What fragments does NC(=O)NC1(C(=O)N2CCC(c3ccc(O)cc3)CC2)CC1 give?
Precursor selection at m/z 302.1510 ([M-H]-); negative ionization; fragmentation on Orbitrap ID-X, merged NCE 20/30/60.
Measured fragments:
302.1494	47
285.1243	82
259.1454	24
176.1076	24
156.1034	13
125.0355	28
119.0497	38
41.9982	100
